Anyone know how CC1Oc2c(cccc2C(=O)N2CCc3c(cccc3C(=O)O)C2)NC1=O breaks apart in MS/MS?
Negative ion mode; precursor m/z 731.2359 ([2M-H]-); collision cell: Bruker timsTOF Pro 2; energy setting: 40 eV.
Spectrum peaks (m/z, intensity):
160.0405 87 C9H6NO2-
249.1037 23 C16H13N2O-
321.1233 81 C19H17N2O3-
365.1140 999 C20H17N2O5-
Collision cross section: 256.4
